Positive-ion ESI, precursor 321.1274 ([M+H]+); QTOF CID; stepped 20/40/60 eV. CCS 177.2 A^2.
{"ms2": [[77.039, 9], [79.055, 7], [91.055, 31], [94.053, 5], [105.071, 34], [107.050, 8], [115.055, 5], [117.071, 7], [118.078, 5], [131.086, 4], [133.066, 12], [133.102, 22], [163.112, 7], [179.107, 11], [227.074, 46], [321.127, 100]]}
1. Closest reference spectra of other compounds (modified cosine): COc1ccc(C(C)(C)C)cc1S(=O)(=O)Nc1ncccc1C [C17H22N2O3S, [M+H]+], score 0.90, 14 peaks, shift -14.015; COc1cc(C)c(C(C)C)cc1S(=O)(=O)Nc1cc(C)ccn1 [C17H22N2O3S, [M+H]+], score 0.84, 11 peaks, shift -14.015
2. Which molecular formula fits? C16H20N2O3S
3. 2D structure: COc1ccc(C(C)(C)C)cc1S(=O)(=O)Nc1ccccn1
